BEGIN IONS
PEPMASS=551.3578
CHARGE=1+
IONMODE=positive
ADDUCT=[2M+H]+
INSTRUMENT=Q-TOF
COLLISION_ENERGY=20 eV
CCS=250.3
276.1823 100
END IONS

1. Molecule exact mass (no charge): 275.1746
2. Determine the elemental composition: C14H21N5O
